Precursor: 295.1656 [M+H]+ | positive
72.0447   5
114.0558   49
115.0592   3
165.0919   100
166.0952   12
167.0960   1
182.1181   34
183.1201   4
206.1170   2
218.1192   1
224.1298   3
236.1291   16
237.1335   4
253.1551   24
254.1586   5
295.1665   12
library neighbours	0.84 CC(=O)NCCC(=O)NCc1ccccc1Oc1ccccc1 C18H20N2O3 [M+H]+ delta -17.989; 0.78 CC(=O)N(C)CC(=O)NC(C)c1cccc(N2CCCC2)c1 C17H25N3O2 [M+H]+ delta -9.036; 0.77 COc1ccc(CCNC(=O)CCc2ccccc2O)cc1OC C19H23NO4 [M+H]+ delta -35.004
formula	C15H22N2O4
fragments	253.1551 C13H21N2O3+, 236.1291 C13H18NO3+, 182.1181 C10H16NO2+, 165.0919 C10H13O2+, 114.0558 C5H8NO2+, 72.0447 C3H6NO+
neutral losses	C2H2O (ketene) to 253.1551
smiles	COc1ccc(CCNC(=O)CCNC(C)=O)cc1OC
instrument	Bruker timsTOF Pro 2
collision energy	20 eV
ccs	162.9
